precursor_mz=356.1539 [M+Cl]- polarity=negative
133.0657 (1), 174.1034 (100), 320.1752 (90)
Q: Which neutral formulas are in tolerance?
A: C20H23N3O (+1.2 ppm), C12H24F5N3O (+1.7 ppm), C18H28NO2P (-3.9 ppm), C10H24FN9S (-4.5 ppm), C19H28ClNO (-4.5 ppm); 9 CHNOPSFCl formulas within 5 ppm
Q: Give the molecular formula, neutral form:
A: C20H23N3O
Q: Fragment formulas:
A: 174.1034 C10H12N3-
Q: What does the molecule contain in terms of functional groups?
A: phenol, benzene ring, imidazole
Q: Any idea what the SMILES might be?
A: C=CCc1cccc(CNc2nc3ccccc3n2CCC)c1O
Q: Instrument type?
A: Orbitrap ID-X
Q: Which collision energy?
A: NCE 20%
